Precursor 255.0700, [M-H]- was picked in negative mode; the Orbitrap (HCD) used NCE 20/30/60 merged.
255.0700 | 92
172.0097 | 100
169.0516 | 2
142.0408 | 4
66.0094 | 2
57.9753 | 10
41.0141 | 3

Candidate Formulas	C12H14ClFN2O (-2.3 ppm), C13H12N4S (-3.9 ppm), C7H11F3N4O3 (-4.1 ppm), C7H17ClN4O2S (+4.7 ppm), C14H18Cl2 (-5.0 ppm); 13 CHNOPSFCl formulas within 5 ppm
Formula	C13H12N4S
Precursor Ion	C13H11N4S-
Name	Rbin-1
Smiles	C=C(C)CSc1nnc2c(n1)[nH]c1ccccc12
